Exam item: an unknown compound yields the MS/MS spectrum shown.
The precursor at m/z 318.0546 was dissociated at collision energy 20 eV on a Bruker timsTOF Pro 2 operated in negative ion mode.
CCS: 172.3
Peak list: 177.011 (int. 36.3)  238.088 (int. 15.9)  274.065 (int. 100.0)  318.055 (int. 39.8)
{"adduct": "[M-H]-", "formula": "C16H14ClNO4", "smiles": "O=C(O)C1CCCN1C(=O)c1ccc(-c2ccccc2Cl)o1"}
